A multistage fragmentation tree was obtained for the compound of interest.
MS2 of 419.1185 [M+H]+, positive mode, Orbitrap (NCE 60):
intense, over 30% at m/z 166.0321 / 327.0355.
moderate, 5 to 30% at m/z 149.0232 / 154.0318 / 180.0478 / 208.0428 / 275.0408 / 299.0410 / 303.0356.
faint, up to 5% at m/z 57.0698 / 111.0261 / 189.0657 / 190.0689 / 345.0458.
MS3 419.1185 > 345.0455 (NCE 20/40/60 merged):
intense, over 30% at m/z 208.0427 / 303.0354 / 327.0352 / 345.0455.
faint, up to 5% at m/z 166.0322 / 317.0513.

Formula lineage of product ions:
C21H24ClN2O3S+ -(C4H10O)-> C17H14ClN2O2S+
1. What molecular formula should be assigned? C21H23ClN2O3S
2. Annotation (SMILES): Cc1sc2c(c1C)C(c1ccc(Cl)cc1)=NC(CC(=O)OC(C)(C)C)C(=O)N2
